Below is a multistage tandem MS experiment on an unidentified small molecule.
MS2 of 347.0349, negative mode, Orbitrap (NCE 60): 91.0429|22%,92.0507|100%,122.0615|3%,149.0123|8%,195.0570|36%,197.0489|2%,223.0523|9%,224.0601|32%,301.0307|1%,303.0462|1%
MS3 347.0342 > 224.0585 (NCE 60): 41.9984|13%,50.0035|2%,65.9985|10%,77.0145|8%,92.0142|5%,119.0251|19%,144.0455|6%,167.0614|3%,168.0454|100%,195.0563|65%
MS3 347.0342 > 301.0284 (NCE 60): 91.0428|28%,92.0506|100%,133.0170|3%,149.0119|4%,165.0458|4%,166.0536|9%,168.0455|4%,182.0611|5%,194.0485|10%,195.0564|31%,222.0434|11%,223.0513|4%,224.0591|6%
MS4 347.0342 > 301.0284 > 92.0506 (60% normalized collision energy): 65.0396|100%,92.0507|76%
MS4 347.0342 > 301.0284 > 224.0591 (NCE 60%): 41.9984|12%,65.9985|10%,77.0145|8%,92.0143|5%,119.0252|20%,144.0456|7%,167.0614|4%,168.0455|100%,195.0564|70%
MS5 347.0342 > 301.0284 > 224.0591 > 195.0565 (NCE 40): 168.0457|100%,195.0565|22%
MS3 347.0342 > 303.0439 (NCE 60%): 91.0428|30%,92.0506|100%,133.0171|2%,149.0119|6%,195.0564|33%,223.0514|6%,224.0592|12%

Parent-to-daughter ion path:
C15H11N2O6S- -(CH2O2)-> C14H9N2O4S- -(C8H3NO4S)-> C6H6N-
C15H11N2O6S- -(CO2)-> C14H11N2O4S-
What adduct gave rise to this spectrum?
[M-H]-
What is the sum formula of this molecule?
C15H12N2O6S
Resolved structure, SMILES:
Cn1c(=O)oc2cc(S(=O)(=O)Nc3ccccc3C(=O)O)ccc21
